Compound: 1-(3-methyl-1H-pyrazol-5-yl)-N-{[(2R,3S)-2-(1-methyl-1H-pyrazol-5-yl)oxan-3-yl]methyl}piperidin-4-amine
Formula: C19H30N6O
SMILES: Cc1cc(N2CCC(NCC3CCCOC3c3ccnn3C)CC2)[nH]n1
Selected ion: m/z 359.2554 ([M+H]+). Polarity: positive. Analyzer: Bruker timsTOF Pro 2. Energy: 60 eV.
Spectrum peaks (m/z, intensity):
m/z 91.0548, intensità 0.27 C7H7+
m/z 94.0656, intensità 0.46 C6H8N+
m/z 95.0601, intensità 0.32 C5H7N2+
m/z 108.0566, intensità 0.35 C5H6N3+
m/z 110.0720, intensità 1.00 C5H8N3+
m/z 133.0775, intensità 0.37 C8H9N2+
m/z 136.0879, intensità 0.28 C7H10N3+
m/z 146.0862, intensità 0.32 C9H10N2+
CCS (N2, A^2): 188.0
